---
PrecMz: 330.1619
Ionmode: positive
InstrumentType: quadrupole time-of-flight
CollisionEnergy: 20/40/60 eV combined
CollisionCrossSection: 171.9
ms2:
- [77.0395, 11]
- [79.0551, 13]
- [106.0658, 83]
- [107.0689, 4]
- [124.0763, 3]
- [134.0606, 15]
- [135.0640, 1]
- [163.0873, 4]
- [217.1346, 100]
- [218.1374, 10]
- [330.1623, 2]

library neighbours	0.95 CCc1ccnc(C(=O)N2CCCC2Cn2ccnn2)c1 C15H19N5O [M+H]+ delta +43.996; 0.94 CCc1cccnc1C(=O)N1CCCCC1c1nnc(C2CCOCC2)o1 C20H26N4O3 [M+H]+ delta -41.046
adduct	[M+H]+
candidate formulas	C20H24ClNO (-0.1 ppm), C18H20FN3O2 (+2.0 ppm), C21H19N3O (+5.5 ppm), C11H25F2N5S2 (+8.1 ppm), C9H24ClN7O4 (-9.7 ppm); 40 CHNOPSFCl formulas within 10 ppm
formula	C18H20FN3O2
groups	amide; pyridine; piperidine; aryl fluoride
smiles	Cc1ccc(C(=O)N2CCCC(Oc3ncccc3F)C2)nc1C
